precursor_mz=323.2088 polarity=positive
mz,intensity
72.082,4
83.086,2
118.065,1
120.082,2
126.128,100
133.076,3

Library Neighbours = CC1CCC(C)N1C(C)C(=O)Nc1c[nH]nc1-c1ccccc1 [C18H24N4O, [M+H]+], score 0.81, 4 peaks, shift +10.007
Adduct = [M+H]+
Formula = C16H26N4O3
Smiles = Cc1noc(C2CC(O)CN2C(=O)C(C)N2CCCCCC2)n1
Instrument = Bruker timsTOF Pro 2
Collision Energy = 60 eV
Ccs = 174.9
